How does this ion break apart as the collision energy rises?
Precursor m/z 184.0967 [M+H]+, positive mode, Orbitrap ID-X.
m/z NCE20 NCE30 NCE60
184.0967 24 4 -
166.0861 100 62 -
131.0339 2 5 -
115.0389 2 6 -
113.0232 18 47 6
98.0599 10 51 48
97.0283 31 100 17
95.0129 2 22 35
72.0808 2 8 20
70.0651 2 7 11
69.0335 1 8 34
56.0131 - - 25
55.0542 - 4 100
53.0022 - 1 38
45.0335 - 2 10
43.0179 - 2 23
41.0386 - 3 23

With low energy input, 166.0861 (C9H12NO2+) is the prominent product ion; with high energy input, 55.0542 (C4H7+) is.
What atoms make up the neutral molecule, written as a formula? C9H13NO3
2D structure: C(=O)(N1CCCC1)C1(C(=O)O)CC1
